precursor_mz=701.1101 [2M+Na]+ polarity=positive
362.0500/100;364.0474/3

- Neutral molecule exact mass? 339.0599
- Which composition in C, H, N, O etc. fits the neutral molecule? C15H17NO4S2
- Which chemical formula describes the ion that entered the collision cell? C30H34N2NaO8S4+
- Label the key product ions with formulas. 362.0500 C15H17NNaO4S2+
- Total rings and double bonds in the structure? 8
- Instrument: Bruker timsTOF Pro 2
- Energy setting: 60 eV
- Collision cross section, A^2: 251.3
